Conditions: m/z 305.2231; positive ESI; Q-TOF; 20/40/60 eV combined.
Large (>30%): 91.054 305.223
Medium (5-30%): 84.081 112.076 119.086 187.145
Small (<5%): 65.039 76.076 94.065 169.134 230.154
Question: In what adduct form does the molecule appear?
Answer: [M+H]+
Question: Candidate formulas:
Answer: C18H28N2O2 (+2.5 ppm), C16H33O3P (-3.0 ppm), C15H32N2O2S (-8.6 ppm); 9 CHNOPSFCl formulas within 10 ppm
Question: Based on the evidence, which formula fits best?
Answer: C18H28N2O2
Question: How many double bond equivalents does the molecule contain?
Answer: 6
Question: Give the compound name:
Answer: N-(3-hydroxypropyl)-1-(1-phenylpropyl)piperidine-4-carboxamide
Question: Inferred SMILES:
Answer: CCC(c1ccccc1)N1CCC(C(=O)NCCCO)CC1
